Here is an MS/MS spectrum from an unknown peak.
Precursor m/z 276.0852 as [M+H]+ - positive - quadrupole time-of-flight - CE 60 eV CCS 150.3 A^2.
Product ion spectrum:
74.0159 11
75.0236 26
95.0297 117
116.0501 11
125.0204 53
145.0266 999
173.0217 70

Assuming [M+H]+, subtracting the adduct gives 276.0852 - 1.0073 = 275.0779 Da for the neutral.
Only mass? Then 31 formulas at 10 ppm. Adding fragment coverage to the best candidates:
C12H12F3NO3 +3.6 ppm, 100%
C10H9N7O3 +4.5 ppm, 91%
C10H9F4N5 -5.4 ppm, 95%
C15H11F2NO2 +7.8 ppm, 100%
Coverage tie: C12H12F3NO3 and C15H11F2NO2. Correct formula C12H12F3NO3, mass error +3.6 ppm, RDBE 6.
My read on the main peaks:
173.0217 C8H4F3O+, loss of C4H9NO2
145.0266 C7H4F3+, loss of C5H9NO3
Likely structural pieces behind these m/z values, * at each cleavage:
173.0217 *C(=O)c1ccccc1C(F)(F)F
145.0266 *c1ccccc1C(F)(F)F
Note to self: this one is CN(CCC(=O)O)C(=O)c1ccccc1C(F)(F)F, C12H12F3NO3.
